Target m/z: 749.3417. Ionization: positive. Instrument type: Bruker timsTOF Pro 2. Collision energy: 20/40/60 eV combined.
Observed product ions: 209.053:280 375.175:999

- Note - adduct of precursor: [2M+H]+
- Give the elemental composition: C18H20F2N6O
- Elemental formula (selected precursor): C36H41F4N12O2+
